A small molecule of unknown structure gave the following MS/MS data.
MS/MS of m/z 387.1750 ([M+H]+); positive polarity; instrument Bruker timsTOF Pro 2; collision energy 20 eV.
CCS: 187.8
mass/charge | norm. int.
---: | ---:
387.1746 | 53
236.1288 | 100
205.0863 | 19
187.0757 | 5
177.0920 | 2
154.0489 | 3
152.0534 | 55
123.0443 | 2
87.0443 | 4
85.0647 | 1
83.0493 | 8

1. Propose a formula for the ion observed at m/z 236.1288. C13H18NO3+
2. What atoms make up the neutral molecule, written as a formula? C21H26N2O3S
3. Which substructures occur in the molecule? amide, benzene ring, thiazole
4. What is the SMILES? N(C)(Cc1nc2c(s1)CCCC2)C(=O)c1ccccc1OCC1CCCO1
